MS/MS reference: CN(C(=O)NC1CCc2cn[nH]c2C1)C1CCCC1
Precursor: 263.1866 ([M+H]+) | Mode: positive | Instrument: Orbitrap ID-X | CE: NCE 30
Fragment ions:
weak (0-5%): 58.0285 [C2H4NO+], 75.0549 [C2H7N2O+]
medium (5-30%): 69.0695 [C5H9+], 126.0911 [C7H12NO+], 143.1177 [C7H15N2O+], 164.0818 [C8H10N3O+]
strong (30-100%): 100.1118 [C6H14N+], 121.0757 [C7H9N2+]
